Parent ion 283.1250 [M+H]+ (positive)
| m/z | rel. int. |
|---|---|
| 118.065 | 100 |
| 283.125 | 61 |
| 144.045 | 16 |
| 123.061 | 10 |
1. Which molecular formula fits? C17H15FN2O
2. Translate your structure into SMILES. c1cc(F)ccc1CCNC(=O)c1cc2ccccn2c1
3. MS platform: Bruker timsTOF Pro 2
4. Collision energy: 20 eV
5. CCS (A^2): 166.3
